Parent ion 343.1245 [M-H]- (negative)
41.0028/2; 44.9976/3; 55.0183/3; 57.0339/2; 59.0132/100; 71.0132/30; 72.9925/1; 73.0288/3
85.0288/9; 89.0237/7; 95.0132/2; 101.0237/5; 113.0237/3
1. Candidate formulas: C12H24O11 (-0.2 ppm), C11H26Cl2N6S (+0.3 ppm), C15H25N2O3PS (-1.7 ppm), C15H14F2N8 (+2.4 ppm), C11H19F3N4O5 (+3.0 ppm); 35 CHNOPSFCl formulas within 5 ppm
2. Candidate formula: C12H24O11
3. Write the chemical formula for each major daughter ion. 71.0132 C3H3O2-; 59.0132 C2H3O2-
4. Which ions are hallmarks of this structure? 59.0132 = acetate or sugar cross-ring ion
5. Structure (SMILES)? OCC(O)C(O)C(OC1OC(CO)C(O)C(O)C1O)C(O)CO
6. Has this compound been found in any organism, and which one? Helianthus annuus
7. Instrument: Orbitrap ID-X
8. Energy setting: NCE 60
